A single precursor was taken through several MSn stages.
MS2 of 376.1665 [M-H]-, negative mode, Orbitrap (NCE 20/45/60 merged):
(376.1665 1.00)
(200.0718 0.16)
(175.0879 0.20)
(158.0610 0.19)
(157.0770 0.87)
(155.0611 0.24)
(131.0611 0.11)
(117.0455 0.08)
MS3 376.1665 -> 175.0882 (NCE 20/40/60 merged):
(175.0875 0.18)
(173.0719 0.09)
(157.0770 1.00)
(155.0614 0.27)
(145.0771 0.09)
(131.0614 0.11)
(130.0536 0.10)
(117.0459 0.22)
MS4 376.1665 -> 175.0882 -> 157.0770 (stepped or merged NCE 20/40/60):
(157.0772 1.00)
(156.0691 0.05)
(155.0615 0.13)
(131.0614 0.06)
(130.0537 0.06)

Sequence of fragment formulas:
C22H22N3O3- -(C12H11NO2)-> C10H11N2O- -(H2O)-> C10H9N2-
Q: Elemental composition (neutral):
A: C22H23N3O3
Q: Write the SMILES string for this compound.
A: O=C1Cc2cc(CCCC(=O)Nc3ccccc3N3CCCC3=O)ccc2N1
